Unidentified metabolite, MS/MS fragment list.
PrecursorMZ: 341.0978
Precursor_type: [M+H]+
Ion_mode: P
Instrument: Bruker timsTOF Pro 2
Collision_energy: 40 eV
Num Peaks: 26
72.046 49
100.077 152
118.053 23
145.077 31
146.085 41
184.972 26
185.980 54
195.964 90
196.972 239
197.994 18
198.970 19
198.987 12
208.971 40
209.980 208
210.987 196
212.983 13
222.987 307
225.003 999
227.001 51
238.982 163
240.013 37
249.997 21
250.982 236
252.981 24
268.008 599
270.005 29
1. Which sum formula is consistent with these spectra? C14H21BrN4O
2. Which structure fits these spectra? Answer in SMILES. CCN(CC)C(=O)N1CCCC(c2ncc(Br)cn2)C1
